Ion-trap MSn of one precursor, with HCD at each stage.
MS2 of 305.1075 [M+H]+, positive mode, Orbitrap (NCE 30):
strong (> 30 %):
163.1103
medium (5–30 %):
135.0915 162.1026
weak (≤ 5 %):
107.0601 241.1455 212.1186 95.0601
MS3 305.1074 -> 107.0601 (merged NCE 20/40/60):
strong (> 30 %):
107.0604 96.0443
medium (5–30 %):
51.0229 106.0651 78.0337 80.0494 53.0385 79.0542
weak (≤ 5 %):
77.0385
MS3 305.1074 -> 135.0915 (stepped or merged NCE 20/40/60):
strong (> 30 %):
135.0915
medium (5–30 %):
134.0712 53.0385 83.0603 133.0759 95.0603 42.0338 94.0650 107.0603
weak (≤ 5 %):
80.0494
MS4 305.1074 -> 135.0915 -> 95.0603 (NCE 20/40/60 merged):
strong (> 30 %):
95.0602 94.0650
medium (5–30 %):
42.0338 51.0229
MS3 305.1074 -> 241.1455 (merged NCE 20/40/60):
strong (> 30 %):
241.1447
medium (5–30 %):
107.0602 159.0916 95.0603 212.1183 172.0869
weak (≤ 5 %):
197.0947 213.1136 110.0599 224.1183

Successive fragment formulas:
C14H17N4O2S+ -(C8H10N2O2S)-> C6H7N2+
C14H17N4O2S+ -(C6H6N2O2S)-> C8H11N2+ -(C3H4)-> C5H7N2+
{"formula": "C14H16N4O2S", "smiles": "Cn1cc(C2=CCCN(S(=O)(=O)c3ccccn3)C2)cn1"}
